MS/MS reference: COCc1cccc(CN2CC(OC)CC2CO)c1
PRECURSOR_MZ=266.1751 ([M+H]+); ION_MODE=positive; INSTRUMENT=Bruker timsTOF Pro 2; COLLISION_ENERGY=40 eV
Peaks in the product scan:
77.0388 10.6
79.0544 15.4
103.0545 10.8
105.0702 100.0
135.0805 3.0
